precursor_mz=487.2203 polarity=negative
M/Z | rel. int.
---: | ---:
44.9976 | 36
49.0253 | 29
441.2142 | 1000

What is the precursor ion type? [M+HCOO]-. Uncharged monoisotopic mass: 442.2216. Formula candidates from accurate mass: C14H32F2N10S2 (0.0 ppm), C23H30N4O5 (+1.1 ppm), C19H35FO10 (+1.5 ppm), C13H28F2N10O5 (+2.0 ppm); 60 CHNOPSFCl formulas within 5 ppm. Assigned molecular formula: C23H30N4O5. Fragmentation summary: 441.2142 C23H29N4O5-, 44.9976 CHO2-. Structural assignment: c1ccc2c(c1)OCC(Cn1cc(NC(=O)C3CCCN(C(=O)OC(C)(C)C)C3)cn1)O2. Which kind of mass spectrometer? Orbitrap ID-X. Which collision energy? NCE 15.
